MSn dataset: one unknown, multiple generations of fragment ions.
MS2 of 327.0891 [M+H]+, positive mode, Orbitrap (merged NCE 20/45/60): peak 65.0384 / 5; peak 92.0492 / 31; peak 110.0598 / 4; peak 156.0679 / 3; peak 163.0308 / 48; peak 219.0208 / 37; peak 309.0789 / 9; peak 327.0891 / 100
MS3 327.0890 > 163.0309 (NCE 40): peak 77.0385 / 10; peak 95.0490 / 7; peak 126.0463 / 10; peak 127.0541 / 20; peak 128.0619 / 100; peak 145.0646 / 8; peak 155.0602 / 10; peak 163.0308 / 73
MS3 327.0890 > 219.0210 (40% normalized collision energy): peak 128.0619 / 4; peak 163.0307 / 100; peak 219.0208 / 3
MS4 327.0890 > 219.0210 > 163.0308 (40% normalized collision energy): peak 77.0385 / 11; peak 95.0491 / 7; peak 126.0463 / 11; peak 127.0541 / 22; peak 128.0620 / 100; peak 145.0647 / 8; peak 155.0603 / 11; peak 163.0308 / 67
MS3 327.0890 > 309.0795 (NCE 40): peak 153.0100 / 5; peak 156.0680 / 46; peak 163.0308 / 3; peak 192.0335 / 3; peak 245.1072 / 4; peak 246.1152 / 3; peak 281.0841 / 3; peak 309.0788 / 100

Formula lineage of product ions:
C18H16ClN2O2+ -(C8H8N2O2)-> C10H8Cl+
C18H16ClN2O2+ -(C6H8N2)-> C12H8ClO2+ -(C2O2)-> C10H8Cl+
C18H16ClN2O2+ -(H2O)-> C18H14ClN2O+
Provide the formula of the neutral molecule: C18H15ClN2O2. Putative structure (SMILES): Cc1ccc(-c2ccc(C(=O)NCc3cccnc3)o2)cc1Cl.
